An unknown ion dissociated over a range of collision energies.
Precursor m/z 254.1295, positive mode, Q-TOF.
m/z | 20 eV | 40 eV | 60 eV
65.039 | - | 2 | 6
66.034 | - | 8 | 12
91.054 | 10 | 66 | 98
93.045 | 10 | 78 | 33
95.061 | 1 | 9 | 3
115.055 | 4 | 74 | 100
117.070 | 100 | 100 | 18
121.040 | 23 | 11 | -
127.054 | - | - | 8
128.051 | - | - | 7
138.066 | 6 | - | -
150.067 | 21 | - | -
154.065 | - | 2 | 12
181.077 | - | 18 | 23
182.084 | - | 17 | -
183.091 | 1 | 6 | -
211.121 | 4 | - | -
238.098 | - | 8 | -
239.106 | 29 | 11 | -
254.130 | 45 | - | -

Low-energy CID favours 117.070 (C9H9+), whereas high-energy CID favours 115.055 (C9H7+).
ADDUCT	[M+H]+
FORMULA	C15H15N3O
SMILES	Cc1cnc(C(=O)NCC2Cc3ccccc32)cn1
